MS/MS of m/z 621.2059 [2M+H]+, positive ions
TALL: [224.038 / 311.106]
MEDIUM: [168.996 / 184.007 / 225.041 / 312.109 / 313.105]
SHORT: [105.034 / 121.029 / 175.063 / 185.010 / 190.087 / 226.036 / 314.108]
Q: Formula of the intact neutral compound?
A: C14H18N2O4S
Q: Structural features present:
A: amide, methoxy, sulfonamide, benzene ring
Q: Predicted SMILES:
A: C=CCNS(=O)(=O)c1cccc(C(=O)N2CC(OC)C2)c1
Q: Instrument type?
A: Bruker timsTOF Pro 2
Q: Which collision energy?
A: stepped 20/40/60 eV
Q: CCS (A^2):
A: 238.3
